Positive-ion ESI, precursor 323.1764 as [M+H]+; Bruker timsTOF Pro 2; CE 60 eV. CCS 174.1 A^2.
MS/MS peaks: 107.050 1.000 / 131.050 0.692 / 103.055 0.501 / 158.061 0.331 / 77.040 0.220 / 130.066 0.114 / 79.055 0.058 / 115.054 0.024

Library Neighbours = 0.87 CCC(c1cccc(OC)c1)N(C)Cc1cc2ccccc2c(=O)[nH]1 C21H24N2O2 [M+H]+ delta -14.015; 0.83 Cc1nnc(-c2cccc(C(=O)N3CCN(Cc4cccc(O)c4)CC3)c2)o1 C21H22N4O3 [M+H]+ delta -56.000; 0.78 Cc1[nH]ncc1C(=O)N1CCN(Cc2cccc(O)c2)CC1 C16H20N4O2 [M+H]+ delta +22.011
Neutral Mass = 322.1681
Candidate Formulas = C20H22N2O2 (+3.1 ppm), C12H23F5N2O2 (+3.6 ppm), C10H20F2N8O2 (+4.3 ppm), C16H28ClFO3 (-6.1 ppm); 28 CHNOPSFCl formulas within 10 ppm
Formula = C20H22N2O2
Fragments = 131.050 C9H7O+, 107.050 C7H7O+, 103.055 C8H7+
Smiles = c1(=O)[nH]c(CN(C)C(C)Cc2ccc(O)cc2)cc2ccccc12
